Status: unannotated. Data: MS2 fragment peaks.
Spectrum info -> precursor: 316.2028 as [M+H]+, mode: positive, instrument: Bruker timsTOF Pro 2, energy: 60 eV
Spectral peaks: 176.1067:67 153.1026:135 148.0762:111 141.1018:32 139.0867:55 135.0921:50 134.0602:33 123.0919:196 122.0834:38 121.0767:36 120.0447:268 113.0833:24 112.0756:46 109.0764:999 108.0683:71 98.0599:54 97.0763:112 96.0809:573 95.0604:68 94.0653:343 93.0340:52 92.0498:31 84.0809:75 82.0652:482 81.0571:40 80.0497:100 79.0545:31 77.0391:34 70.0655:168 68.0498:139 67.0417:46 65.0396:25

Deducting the [M+H]+ adduct from the precursor gives 316.2028 - 1.0073 = 315.1955 Da.
Of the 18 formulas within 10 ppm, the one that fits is C18H25N3O2 (+2.7 ppm, RDBE 8).
Major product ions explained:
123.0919 C7H11N2+, loss of C11H15NO2
120.0447 C7H6NO+, loss of C11H20N2O
109.0764 C6H9N2+, loss of C12H17NO2
94.0653 C6H8N+, loss of C12H18N2O2
82.0652 C5H8N+, loss of C13H18N2O2
70.0655 C4H8N+, loss of C14H18N2O2
68.0498 C4H6N+, loss of C14H20N2O2
The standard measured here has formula C18H25N3O2 and structure Cc1nn(CCO)c(C)c1CN1CC(C)(C)Oc2ccccc21.
